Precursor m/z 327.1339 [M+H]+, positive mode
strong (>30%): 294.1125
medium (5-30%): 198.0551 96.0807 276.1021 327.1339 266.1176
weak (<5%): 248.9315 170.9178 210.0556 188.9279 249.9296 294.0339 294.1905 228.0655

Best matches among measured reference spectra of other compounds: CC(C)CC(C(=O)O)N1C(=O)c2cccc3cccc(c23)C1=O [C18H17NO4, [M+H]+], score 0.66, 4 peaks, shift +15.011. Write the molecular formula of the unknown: C18H18N2O4. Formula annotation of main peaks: 294.1125 C18H16NO3+, 276.1021 C18H14NO2+, 266.1176 C17H16NO2+, 198.0551 C12H8NO2+, 96.0807 C6H10N+. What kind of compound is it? Isoquinolines and derivatives / Isoquinolones and derivatives. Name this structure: scriptaid. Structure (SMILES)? O=C(CCCCCN1C(=O)c2cccc3cccc(c23)C1=O)NO. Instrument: Orbitrap ID-X. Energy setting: NCE 15%.
